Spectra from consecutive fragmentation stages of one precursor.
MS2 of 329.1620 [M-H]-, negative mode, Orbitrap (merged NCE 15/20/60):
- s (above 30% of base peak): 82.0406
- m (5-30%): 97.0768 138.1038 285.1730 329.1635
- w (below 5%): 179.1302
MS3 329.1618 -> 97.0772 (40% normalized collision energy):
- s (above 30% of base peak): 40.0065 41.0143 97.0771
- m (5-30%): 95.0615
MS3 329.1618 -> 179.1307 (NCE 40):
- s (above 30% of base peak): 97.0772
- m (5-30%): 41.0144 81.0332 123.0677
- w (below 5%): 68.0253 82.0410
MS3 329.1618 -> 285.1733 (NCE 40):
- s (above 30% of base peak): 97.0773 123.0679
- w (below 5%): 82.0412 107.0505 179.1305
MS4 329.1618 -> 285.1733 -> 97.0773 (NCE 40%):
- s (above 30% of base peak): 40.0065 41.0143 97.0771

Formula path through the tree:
C17H21N4O3- -(C8H6O3)-> C9H15N4-
C17H21N4O3- -(CO2)-> C16H21N4O-
{"formula": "C17H22N4O3", "smiles": "CC(C)Cn1ncnc1CN1CCOc2ccccc2C1C(=O)O", "name": "4-{[1-(2-methylpropyl)-1H-1,2,4-triazol-5-yl]methyl}-2,3,4,5-tetrahydro-1,4-benzoxazepine-5-carboxylic acid"}
